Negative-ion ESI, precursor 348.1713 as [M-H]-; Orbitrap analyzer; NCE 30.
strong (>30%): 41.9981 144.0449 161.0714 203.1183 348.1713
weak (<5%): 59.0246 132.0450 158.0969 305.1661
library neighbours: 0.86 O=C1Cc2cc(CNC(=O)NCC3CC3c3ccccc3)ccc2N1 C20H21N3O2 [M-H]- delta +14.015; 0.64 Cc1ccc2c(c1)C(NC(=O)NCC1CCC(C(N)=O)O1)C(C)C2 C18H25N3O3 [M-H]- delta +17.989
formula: C21H23N3O2
fragments: 203.1183 C12H15N2O-, 161.0714 C9H9N2O-, 144.0449 C9H6NO-, 132.0450 C8H6NO-, 41.9981 CNO-
diagnostic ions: 41.9981 = cyanate
smiles: O=C1Cc2cc(CNC(=O)NC3CCCCc4ccccc43)ccc2N1
name: 3-[(2-oxo-2,3-dihydro-1H-indol-5-yl)methyl]-1-{6,7,8,9-tetrahydro-5H-benzo[7]annulen-5-yl}urea
